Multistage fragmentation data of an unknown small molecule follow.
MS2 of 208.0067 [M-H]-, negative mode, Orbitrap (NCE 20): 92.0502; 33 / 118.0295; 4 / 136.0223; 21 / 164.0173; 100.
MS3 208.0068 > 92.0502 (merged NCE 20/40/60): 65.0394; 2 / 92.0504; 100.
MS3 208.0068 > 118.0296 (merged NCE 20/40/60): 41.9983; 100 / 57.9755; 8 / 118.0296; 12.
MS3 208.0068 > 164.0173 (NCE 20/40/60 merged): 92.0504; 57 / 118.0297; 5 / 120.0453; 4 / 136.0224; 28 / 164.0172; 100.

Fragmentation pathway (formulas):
C9H6NO3S- -(CO2)-> C8H6NOS-
Question: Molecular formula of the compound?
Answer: C9H7NO3S
Question: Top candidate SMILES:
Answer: c1ccc2c(=O)sn(CC(=O)O)c2c1
